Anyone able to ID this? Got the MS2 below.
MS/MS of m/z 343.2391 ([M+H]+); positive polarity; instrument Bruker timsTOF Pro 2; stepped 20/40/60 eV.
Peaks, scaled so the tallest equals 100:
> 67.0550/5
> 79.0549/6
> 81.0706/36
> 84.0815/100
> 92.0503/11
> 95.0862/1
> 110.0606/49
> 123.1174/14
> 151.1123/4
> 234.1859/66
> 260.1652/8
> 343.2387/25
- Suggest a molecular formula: C21H30N2O2
- Does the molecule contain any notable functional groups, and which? amide; pyridine; piperidine
- Predicted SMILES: c1(OC2CCN(C(=O)C3CCC4(CCC4)CC3)CC2)cc(C)ccn1
